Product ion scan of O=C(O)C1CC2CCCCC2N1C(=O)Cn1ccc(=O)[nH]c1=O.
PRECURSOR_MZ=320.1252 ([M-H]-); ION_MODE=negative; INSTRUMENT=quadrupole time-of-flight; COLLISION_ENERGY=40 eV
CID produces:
picco 168.103 int. 1000
picco 233.130 int. 958
picco 111.020 int. 495
picco 108.009 int. 385
picco 207.114 int. 189
picco 151.051 int. 118
picco 215.118 int. 70
picco 151.015 int. 67
picco 205.135 int. 54
picco 125.036 int. 39
picco 99.020 int. 35
picco 187.124 int. 32
picco 80.015 int. 24
picco 82.030 int. 23
picco 259.109 int. 21
CCS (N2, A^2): 175.8
